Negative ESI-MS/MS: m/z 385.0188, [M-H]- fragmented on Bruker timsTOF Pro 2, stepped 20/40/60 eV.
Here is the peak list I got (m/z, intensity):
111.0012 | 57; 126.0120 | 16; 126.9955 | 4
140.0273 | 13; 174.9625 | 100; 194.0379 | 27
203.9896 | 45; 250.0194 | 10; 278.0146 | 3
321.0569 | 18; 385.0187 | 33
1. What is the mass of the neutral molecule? 386.0259
2. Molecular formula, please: C16H16Cl2N2O3S
3. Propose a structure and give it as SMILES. c1cc(Cl)ccc1S(=O)(=O)N(C)CC(=O)NCc1ccc(Cl)cc1
